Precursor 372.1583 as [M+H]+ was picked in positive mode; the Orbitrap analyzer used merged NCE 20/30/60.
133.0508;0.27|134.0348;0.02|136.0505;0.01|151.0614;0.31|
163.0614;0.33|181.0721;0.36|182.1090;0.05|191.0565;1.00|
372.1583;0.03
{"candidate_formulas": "C18H22N5O2P (-0.2 ppm), C17H18FN7O2 (+1.1 ppm), C16H22F5NO3 (-2.6 ppm), C15H23FN5O3P (-3.3 ppm), C20H17N7O (+4.2 ppm); 38 CHNOPSFCl formulas within 5 ppm", "formula": "C17H18FN7O2", "groups": "amide; pyridine; piperazine; pyrazole; pyrimidine; aryl fluoride", "smiles": "Cn1ncc2c(=O)n(CC(=O)N3CCN(c4cncc(F)c4)CC3)cnc21"}
